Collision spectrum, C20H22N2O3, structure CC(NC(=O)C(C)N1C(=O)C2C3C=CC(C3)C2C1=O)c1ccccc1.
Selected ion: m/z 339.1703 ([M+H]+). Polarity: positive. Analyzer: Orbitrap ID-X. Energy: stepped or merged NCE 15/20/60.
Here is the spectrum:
>30%	105.070 [C8H9+] 235.108 [C12H15N2O3+] 124.039 [C6H6NO2+] 218.081 [C12H12NO3+]
5-30%	190.086 [C11H12NO2+] 339.170 [C20H23N2O3+] 67.054 [C5H7+] 169.061 [C7H9N2O3+] 79.054 [C6H7+]
<5%	103.054 [C8H7+] 273.123 [C15H17N2O3+]
